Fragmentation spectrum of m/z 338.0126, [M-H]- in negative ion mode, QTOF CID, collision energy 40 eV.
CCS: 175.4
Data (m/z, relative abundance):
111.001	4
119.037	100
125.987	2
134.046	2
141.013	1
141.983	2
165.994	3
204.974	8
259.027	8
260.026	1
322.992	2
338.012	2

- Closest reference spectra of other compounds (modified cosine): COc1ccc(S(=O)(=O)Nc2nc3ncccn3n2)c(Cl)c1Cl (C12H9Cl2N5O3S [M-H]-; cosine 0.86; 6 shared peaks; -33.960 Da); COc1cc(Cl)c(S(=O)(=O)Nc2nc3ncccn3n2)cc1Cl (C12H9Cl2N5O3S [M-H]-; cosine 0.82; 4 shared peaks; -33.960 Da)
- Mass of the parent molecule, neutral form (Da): 339.0193
- Formulas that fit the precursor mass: C9H11ClFN5O4S (-1.6 ppm), C12H10ClN5O3S (+1.7 ppm), C15H12ClFNO3P (-8.4 ppm), C16HF4N5 (+9.1 ppm); 107 CHNOPSFCl formulas within 10 ppm
- So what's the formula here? C12H10ClN5O3S
- Report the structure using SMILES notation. COc1ccc(S(=O)(=O)Nc2nc3ncccn3n2)cc1Cl
